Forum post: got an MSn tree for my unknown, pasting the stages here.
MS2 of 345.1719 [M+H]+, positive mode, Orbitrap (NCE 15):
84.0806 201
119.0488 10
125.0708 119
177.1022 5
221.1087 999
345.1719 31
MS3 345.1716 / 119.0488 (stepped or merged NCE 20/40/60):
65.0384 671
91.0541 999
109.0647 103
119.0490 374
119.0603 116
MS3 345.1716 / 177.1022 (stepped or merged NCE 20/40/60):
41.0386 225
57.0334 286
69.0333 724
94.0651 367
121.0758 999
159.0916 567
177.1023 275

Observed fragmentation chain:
C18H22FN4O2+, minus C8H9FN2O gives C10H13N2O+
{"formula": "C18H21FN4O2", "smiles": "Cc1cc(OC2CCCN(C(=O)Nc3ccc(F)cc3)C2)nc(C)n1"}
